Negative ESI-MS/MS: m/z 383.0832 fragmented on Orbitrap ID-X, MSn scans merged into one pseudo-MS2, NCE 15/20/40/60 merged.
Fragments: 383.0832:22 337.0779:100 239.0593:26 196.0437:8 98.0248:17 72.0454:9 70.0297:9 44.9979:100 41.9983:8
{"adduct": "[M+HCOO]-", "formula": "C16H19ClN2O2S", "neutral_losses": "CH2O2 (formic acid from the adduct) to 337.0779", "diagnostic_ions": "41.9983 = cyanate", "groups": "alcohol; urea; benzene ring; thiophene; aryl chloride", "smiles": "CC(O)(CNC(=O)NCc1ccc(Cl)cc1)Cc1ccsc1"}
